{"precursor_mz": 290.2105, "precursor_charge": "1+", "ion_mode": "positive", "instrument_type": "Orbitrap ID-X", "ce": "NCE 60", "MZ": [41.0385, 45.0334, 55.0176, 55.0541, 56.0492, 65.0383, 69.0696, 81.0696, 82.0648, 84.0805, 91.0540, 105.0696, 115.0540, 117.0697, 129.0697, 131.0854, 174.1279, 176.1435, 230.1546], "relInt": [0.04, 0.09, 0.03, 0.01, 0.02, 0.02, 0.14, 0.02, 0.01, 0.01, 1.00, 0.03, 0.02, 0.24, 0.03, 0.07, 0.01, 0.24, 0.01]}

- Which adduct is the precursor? [M+H]+
- Which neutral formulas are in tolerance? C13H28ClN5 (-0.3 ppm), C11H24FN7O (+2.0 ppm), C18H27NO2 (-3.3 ppm)
- Anyone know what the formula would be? C18H27NO2
- What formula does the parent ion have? C18H28NO2+
- Any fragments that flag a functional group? 91.0540 = benzyl/tropylium
- Inferred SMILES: CC(C)C(O)CC(=O)N1CCC(Cc2ccccc2)CC1
